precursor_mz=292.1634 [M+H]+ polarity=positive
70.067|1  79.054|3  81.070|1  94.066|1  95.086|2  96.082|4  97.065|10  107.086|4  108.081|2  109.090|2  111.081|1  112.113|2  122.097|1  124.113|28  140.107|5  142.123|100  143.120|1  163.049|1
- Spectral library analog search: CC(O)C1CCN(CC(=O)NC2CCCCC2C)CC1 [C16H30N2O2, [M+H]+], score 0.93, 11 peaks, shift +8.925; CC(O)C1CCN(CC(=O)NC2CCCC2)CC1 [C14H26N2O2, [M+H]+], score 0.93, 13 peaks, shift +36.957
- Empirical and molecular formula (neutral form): C13H20F3N3O
- State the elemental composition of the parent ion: C13H21F3N3O+
- Major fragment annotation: 142.123 C8H16NO+, 140.107 C8H14NO+, 124.113 C8H14N+, 97.065 C6H9O+, 96.082 C6H10N+
- Which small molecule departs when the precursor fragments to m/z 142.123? C5H5F3N2
- Substructures: alcohol, tertiary amine, piperidine, imidazole, trifluoromethyl
- What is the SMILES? FC(F)(F)Cn1ccnc1CN1CCC(C(C)O)CC1
- Instrument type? Bruker timsTOF Pro 2
- Which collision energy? 40 eV
- Collision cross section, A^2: 162.3
